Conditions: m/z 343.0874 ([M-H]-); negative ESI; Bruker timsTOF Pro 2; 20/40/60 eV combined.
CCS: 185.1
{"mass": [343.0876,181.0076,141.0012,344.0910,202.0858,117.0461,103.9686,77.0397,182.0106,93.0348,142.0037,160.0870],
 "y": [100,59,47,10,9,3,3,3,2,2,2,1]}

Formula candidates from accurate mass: C16H16N4O3S (+1.1 ppm), C14H13FN8S (-6.1 ppm), C11H22FN2O5PS (-7.1 ppm), C18H14F2N2O3 (-7.5 ppm); 93 CHNOPSFCl formulas within 10 ppm
Neutral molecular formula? C16H16N4O3S
2D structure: CN(C)c1cccc(-c2nnc(NS(=O)(=O)c3ccccc3)o2)c1
